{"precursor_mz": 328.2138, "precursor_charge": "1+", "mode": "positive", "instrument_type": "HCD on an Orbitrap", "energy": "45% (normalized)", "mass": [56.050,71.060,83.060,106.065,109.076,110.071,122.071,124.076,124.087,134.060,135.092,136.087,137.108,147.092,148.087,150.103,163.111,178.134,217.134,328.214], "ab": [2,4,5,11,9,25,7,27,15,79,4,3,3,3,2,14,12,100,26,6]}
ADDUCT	[M+H]+
FORMULA	C18H25N5O
GROUPS	amide, aniline nitrogen, pyridine, piperidine, pyrazole
SMILES	c1c(C)nn(C)c1N1CCCC(NC(=O)c2cncc(CC)c2)C1
